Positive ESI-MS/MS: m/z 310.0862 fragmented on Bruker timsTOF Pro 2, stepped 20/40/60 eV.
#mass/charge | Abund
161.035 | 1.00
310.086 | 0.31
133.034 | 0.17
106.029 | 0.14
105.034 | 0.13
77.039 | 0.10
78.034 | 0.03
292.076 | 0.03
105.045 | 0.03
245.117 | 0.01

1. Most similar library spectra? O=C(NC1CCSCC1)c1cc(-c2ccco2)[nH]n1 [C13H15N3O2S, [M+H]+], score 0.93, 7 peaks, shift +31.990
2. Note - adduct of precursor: [M+H]+
3. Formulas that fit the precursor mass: C13H13ClFN5O (-1.1 ppm), C13H15N3O4S (+1.9 ppm), C8H10F3N7O3 (-2.6 ppm); 56 CHNOPSFCl formulas within 10 ppm
4. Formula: C13H15N3O4S
5. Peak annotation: 292.076 C13H14N3O3S+, 161.035 C8H5N2O2+, 78.034 C5H4N+
6. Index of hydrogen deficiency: 8
7. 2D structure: O=C(NCC1CCS(=O)(=O)C1)c1cc(-c2ccco2)[nH]n1
